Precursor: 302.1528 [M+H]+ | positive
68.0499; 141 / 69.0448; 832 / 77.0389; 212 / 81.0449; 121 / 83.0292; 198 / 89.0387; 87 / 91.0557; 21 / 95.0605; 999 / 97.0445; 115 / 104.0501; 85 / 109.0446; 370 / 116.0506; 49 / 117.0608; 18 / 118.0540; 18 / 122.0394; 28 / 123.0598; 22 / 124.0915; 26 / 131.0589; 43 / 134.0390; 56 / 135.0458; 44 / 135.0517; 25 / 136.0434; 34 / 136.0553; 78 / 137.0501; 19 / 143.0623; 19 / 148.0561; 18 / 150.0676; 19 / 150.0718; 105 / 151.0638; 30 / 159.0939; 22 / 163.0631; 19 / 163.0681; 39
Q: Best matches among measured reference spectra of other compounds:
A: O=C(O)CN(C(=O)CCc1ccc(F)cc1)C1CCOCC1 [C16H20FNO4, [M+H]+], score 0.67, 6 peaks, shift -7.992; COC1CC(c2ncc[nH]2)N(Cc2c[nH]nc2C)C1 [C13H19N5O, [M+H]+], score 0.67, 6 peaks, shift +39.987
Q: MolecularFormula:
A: C14H16FN7
Q: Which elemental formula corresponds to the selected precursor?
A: C14H17FN7+
Q: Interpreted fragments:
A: 109.0446 C7H6F+, 95.0605 C5H7N2+, 81.0449 C4H5N2+, 77.0389 C6H5+, 69.0448 C3H5N2+
Q: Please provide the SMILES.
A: Cc1ccc(F)c(-n2nnnc2CNCCn2cccn2)c1
Q: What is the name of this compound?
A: {[1-(2-fluoro-5-methylphenyl)-1H-1,2,3,4-tetrazol-5-yl]methyl}[2-(1H-pyrazol-1-yl)ethyl]amine
Q: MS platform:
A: Bruker timsTOF Pro 2
Q: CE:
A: 60 eV
Q: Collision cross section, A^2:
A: 168.3
